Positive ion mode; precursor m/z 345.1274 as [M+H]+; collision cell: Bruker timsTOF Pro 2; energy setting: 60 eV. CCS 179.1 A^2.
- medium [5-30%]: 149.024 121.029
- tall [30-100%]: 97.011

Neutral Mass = 344.1195
Formula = C18H20N2O3S
Fragments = 149.024 C8H5O3+, 121.029 C7H5O2+, 97.011 C5H5S+
Rdbe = 10
Smiles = O=C(c1ccc2c(c1)OCO2)N1CCCN(Cc2cccs2)CC1
